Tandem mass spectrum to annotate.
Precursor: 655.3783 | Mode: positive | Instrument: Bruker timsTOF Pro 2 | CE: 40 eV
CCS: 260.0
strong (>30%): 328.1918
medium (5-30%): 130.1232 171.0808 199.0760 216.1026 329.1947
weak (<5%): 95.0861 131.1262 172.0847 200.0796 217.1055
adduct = [2M+H]+
formula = C20H25NO3
smiles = COc1ccc2cccc(CC(=O)NC3CCC(CO)CC3)c2c1
